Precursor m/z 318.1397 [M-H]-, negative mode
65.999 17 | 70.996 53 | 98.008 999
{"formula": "C15H21N5OS", "precursor_ion": "C15H20N5OS-", "groups": "amide, thiazole", "smiles": "Cc1csc(C2(NC(=O)Cn3cncn3)CCCCCC2)n1", "instrument": "Bruker timsTOF Pro 2", "collision_energy": "60 eV", "ccs": "177.9"}
